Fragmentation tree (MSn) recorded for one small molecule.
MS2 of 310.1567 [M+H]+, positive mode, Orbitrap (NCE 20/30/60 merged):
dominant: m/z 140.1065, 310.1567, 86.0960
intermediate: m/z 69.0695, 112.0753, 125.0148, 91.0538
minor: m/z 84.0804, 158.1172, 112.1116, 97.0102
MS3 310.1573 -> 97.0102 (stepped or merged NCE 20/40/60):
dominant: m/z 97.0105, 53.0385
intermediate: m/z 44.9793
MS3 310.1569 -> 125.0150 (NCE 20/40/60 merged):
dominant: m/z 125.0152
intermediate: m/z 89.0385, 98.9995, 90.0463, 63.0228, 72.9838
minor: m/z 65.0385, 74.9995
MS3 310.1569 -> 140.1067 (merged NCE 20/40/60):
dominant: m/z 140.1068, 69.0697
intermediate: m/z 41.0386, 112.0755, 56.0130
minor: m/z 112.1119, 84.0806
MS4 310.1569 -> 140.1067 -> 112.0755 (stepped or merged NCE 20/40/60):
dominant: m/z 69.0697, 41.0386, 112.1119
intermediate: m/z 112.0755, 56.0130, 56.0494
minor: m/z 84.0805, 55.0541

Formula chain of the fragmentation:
C17H25ClNO2+ -(C10H19NO2)-> C7H6Cl+
C17H25ClNO2+ -(C9H11ClO)-> C8H14NO+ -(C2H4)-> C6H10NO+
Question: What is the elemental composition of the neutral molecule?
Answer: C17H24ClNO2
Question: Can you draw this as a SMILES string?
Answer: O=C(CCOCCCc1ccc(Cl)cc1)N1CCCCC1
